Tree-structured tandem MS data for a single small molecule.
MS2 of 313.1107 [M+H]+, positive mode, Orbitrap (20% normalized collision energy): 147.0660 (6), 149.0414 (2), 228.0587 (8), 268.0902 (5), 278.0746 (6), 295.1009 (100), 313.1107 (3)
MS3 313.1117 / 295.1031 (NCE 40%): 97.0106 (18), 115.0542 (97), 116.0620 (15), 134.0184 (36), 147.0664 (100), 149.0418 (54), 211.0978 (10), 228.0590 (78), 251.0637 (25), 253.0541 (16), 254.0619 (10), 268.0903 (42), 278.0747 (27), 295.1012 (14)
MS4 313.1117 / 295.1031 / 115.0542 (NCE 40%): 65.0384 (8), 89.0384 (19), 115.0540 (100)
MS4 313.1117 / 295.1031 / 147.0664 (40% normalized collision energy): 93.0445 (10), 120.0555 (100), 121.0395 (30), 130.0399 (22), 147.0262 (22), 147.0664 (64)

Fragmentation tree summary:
C16H17N4OS+, minus H2O gives C16H15N4S+, minus C9H8S gives C7H7N4+
Deduce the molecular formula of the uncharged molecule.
C16H16N4OS
Give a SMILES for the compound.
OC(CNc1ncnc2ncccc12)(c1cccs1)C1CC1
